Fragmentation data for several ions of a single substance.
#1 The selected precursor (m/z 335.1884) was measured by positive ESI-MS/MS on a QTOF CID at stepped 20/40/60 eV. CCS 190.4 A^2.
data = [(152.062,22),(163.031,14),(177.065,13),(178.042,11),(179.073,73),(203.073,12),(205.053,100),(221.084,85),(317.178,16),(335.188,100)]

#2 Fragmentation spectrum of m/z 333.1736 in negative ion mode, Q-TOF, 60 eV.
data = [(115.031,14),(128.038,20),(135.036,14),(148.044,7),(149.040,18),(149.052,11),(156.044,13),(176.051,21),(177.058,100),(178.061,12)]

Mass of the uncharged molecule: 334.1811 from 335.1884 as [M+H]+, 334.1809 from 333.1736 as [M-H]-.
Chemical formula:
C17H23FN4O2
Assign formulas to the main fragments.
from the [M+H]+ precursor, 317.178 C17H22FN4O+; 221.084 C10H10FN4O+; 205.053 C9H6FN4O+; 203.073 C10H8FN4+; 179.073 C8H8FN4+
Translate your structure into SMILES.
CCCC(O)(CCC)CC(=O)Nc1ccc(-c2nc[nH]n2)cc1F
